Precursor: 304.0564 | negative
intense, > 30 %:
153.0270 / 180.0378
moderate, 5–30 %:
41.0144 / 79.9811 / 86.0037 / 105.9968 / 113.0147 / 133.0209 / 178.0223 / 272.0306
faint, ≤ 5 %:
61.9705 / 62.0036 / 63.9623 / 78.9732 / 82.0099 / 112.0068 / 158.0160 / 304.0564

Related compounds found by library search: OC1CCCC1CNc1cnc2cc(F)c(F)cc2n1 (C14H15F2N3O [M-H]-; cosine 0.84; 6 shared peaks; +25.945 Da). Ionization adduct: [M-H]-. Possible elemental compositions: C14H12FN3O2S (+0.8 ppm), C11H13F2N3O3S (-2.9 ppm), C13H11N3O6 (-3.6 ppm), C9H7F4N7O (-3.8 ppm); 26 CHNOPSFCl formulas within 5 ppm. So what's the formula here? C11H13F2N3O3S. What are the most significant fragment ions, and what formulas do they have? 180.0378 C8H4F2N3-; 153.0270 C7H3F2N2-; 133.0209 C7H2FN2-; 113.0147 C7HN2-; 79.9811 H2NO2S-. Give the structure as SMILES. COCCS(=O)(=O)NCc1nc2c(F)c(F)ccc2[nH]1. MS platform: Orbitrap ID-X, MSn scans merged into one pseudo-MS2. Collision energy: NCE 15/20/30/40/60 merged.
